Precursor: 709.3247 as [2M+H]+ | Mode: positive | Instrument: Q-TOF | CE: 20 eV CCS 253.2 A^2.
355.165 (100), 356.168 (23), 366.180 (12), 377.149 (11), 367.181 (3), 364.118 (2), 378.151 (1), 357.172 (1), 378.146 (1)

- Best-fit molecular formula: C20H22N2O4
